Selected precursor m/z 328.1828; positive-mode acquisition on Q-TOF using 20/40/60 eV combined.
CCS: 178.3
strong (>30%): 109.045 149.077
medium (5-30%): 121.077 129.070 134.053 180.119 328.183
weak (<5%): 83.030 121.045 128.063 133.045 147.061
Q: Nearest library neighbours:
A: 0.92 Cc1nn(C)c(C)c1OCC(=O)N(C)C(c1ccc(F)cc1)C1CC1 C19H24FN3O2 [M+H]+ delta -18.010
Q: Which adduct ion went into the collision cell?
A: [M+H]+
Q: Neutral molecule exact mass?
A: 327.1747
Q: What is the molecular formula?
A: C19H22FN3O
Q: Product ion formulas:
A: 149.077 C10H10F+, 134.053 C9H7F+, 109.045 C7H6F+
Q: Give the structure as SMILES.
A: c1(C(C2CC2)N(C)C(=O)C2CCCc3[nH]ncc32)ccc(F)cc1
